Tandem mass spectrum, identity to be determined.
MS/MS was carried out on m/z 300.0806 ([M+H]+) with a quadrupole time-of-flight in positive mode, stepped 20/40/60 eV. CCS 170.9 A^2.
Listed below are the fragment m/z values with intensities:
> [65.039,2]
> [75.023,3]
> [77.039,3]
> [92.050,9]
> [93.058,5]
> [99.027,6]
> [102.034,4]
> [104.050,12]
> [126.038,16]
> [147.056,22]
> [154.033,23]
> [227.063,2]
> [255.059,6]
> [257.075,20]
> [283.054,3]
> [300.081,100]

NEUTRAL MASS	299.0728
PRECURSOR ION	C15H14N3O2S+
FRAGMENTS	257.075 C14H13N2OS+; 104.050 C7H6N+; 92.050 C6H6N+
NEUTRAL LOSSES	CHNO (isocyanic acid) to 257.075
DIAGNOSTIC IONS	77.039 = phenyl
FORMULA	C15H13N3O2S
RDBE	11
GROUPS	amide; benzene ring; thiophene; pyrimidine
SMILES	Cc1sc2nc(-c3cccc(C(N)=O)c3)[nH]c(=O)c2c1C
